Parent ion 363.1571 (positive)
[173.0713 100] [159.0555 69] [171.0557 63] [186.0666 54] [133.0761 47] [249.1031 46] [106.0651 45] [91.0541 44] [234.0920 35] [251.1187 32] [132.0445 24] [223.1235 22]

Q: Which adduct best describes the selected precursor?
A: [M+H]+
Q: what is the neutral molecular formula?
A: C19H18N6O2
Q: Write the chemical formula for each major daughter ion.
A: 249.1031 C16H13N2O+; 186.0666 C10H8N3O+; 173.0713 C10H9N2O+; 171.0557 C10H7N2O+; 159.0555 C9H7N2O+; 133.0761 C8H9N2+; 106.0651 C7H8N+; 91.0541 C7H7+
Q: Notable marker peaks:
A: 91.0541 = benzyl/tropylium
Q: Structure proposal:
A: NC(=O)N1CCc2cc(NC(=O)c3ccccc3Cn3cncn3)ccc21
Q: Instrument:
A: Orbitrap ID-X
Q: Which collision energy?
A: 60% (normalized)
